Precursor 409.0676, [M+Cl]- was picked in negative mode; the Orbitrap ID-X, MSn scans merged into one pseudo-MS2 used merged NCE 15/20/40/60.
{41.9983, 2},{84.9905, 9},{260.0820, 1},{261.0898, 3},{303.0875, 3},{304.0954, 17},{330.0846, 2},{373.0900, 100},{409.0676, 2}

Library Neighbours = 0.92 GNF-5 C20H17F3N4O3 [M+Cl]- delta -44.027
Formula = C18H13F3N4O2
Diagnostic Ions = 41.9983 = cyanate
Name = GNF-2
Smiles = NC(=O)c1cccc(-c2cc(Nc3ccc(OC(F)(F)F)cc3)ncn2)c1
